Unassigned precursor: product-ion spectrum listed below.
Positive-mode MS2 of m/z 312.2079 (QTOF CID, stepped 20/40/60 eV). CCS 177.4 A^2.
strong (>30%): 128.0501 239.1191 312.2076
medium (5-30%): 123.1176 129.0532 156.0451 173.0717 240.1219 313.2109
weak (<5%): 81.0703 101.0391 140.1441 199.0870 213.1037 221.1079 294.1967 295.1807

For [M+H]+ the neutral molecule weighs 312.2079 - 1.0073 = 311.2006.
Candidate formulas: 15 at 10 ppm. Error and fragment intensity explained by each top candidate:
C19H25N3O +2.8 ppm, 85%
C9H23F2N9O +4.1 ppm, 47%
C14H25F4N3 +7.0 ppm, 40%
Looks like C19H25N3O is the answer: fragments fit, +2.8 ppm, RDBE 9.
Fragment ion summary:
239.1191 C15H15N2O+, loss of C4H11N
173.0717 C10H9N2O+, loss of C9H17N
156.0451 C10H6NO+, loss of C9H20N2
128.0501 C9H6N+, loss of C10H20N2O
123.1176 C9H15+, loss of C10H11N3O
Likely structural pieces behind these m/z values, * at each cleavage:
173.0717 *NC(=O)c1nccc2ccccc12
156.0451 *C(=O)c1nccc2ccccc12
128.0501 *c1nccc2ccccc12
Confirmed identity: N-(2,2,6,6-tetramethylpiperidin-4-yl)isoquinoline-1-carboxamide, C19H25N3O, c1ccc2ccnc(C(=O)NC3CC(C)(C)NC(C)(C)C3)c2c1
